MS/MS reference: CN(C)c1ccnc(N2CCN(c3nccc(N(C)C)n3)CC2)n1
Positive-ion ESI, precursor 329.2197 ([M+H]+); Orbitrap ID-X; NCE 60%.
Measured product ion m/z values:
95.0602:3 97.0758:2 140.0817:6 165.1134:100[C8H13N4+] 191.1291:13[C10H15N4+]
